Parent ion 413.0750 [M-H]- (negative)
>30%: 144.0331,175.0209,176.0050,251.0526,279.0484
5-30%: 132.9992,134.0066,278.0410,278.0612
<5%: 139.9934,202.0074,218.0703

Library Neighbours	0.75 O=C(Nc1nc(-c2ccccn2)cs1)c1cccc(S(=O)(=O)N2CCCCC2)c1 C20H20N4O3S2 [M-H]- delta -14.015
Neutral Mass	414.0820
Candidate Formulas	C19H18N4O3S2 (+0.6 ppm), C11H20ClN6O7P (+0.8 ppm), C14H24ClF4O3PS (+3.5 ppm), C19H13ClF2N6O (+3.7 ppm); 267 CHNOPSFCl formulas within 10 ppm
Formula	C19H18N4O3S2
Precursor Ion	C19H17N4O3S2-
Fragments	278.0410 C15H8N3OS-; 202.0074 C9H4N3OS-; 176.0050 C8H4N2OS-; 134.0066 C7H4NS-; 132.9992 C7H3NS-
Groups	amide, sulfonamide, benzene ring, pyridine, pyrrolidine, thiazole
Smiles	O=C(Nc1nc(-c2ccccn2)cs1)c1ccc(S(=O)(=O)N2CCCC2)cc1
Instrument	Bruker timsTOF Pro 2
Collision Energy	60 eV
Ccs	205.8
